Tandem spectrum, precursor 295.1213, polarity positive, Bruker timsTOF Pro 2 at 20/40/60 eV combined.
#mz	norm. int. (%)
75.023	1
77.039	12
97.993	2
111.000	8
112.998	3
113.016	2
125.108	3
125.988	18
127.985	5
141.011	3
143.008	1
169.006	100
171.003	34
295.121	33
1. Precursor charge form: [M+H]+
2. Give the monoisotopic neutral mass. 294.1135
3. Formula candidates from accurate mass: C15H19ClN2O2 (+1.8 ppm), C13H15F5N2 (-5.2 ppm), C8H15F5N4O2 (+8.5 ppm), C12H23ClN2O2S (-9.7 ppm); 33 CHNOPSFCl formulas within 10 ppm
4. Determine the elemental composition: C15H19ClN2O2
5. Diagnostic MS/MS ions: 77.039 = phenyl
6. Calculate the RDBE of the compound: 7
7. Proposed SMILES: COc1ccc(C(=O)N2CC3CNCC3(C)C2)c(Cl)c1
